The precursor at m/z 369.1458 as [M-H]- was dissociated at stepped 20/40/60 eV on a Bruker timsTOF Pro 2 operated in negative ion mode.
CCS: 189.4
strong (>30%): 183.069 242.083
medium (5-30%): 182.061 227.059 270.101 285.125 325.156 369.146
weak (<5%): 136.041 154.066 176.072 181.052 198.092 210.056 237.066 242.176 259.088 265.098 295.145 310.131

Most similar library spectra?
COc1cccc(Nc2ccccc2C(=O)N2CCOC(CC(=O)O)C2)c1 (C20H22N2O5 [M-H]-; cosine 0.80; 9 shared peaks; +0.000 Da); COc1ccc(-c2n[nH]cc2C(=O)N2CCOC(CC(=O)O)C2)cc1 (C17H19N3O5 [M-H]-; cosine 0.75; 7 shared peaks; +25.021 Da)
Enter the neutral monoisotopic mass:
370.1529
From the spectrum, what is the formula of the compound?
C20H22N2O5
Determine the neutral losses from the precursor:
CO2 (carbon dioxide) to 325.156
Q: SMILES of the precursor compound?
COc1ccc(Nc2ccccc2C(=O)N2CCOC(CC(=O)O)C2)cc1
Substance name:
2-(4-{2-[(4-methoxyphenyl)amino]benzoyl}morpholin-2-yl)acetic acid
